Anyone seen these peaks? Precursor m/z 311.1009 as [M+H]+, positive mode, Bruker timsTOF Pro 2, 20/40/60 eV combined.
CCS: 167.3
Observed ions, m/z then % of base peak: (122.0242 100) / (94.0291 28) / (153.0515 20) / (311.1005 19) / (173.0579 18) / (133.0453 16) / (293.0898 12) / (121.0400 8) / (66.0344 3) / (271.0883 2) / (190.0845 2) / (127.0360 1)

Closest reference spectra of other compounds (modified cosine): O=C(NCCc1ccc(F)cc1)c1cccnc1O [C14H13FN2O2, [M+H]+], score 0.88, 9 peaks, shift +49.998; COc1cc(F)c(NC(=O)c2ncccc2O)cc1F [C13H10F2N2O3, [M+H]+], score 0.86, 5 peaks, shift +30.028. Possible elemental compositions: C6H15F4N6O2P (+1.9 ppm), C15H13F3N2O2 (+2.3 ppm), C18H12F2N2O (+6.0 ppm), C12H22O5S2 (+8.9 ppm), C14H15FN2O5 (-9.3 ppm); 59 CHNOPSFCl formulas within 10 ppm. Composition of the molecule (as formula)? C15H13F3N2O2. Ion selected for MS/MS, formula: C15H14F3N2O2+. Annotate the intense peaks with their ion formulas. 153.0515 C9H7F2+; 122.0242 C6H4NO2+; 94.0291 C5H4NO+. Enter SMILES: O=C(NCCc1ccc(C(F)(F)F)cc1)c1cccnc1O.
